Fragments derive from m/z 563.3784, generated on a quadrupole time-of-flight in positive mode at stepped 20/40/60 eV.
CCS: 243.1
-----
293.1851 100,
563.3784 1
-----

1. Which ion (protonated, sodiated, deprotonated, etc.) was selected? [2M+Na]+
2. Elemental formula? C14H26N2O3
